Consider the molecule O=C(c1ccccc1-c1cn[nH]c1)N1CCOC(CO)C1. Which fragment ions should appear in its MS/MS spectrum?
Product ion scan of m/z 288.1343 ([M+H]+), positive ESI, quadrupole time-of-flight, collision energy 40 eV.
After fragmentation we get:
picco 171.0557: 100 C10H7N2O+
picco 153.0451: 94 C10H5N2+
picco 116.0500: 41 C8H6N+
picco 143.0610: 22 C9H7N2+
picco 89.0388: 10 C7H5+
picco 115.0545: 3
picco 142.0533: 3 C9H6N2+
CCS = 162.8
